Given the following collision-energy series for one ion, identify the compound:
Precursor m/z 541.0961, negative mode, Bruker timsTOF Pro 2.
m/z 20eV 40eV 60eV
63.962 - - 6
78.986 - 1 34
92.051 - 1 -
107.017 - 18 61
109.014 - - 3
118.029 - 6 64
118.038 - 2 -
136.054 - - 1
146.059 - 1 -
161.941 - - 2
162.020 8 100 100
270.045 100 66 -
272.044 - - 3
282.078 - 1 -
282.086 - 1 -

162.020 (C8H4NO3-) becomes the base peak at high energy, while 270.045 (C11H12NO5S-) holds that role at low energy.
Identify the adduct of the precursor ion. [2M-H]-
Propose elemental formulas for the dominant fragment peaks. 270.045 C11H12NO5S-, 162.020 C8H4NO3-, 118.029 C7H4NO-, 107.017 C3H7O2S-, 78.986 CH3O2S-
From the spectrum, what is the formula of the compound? C11H13NO5S
Suggested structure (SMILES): CC(C(=O)Nc1cccc(C(=O)O)c1)S(C)(=O)=O
